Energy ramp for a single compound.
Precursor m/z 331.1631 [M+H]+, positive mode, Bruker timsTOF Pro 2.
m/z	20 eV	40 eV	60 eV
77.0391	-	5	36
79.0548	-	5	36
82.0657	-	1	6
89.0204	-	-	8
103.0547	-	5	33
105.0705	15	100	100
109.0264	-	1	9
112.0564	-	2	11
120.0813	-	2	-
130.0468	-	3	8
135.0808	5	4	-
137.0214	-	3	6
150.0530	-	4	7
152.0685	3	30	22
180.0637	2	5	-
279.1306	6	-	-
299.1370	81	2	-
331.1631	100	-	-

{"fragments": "299.1370 C15H18F3N2O+; 152.0685 C6H9F3N+; 103.0547 C8H7+; 77.0391 C6H5+", "formula": "C16H21F3N2O2", "smiles": "COCc1cccc(CNC(=O)C2CN(C)CC2C(F)(F)F)c1"}
